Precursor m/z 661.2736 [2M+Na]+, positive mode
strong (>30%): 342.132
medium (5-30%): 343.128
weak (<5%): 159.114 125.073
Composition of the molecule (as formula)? C17H21NO5. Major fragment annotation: 342.132 C17H21NNaO5+. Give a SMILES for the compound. O=C(O)C1CN(C(=O)c2ccc(OC3CCCC3)cc2)CCO1. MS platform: Bruker timsTOF Pro 2. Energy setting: stepped 20/40/60 eV. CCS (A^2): 264.0.
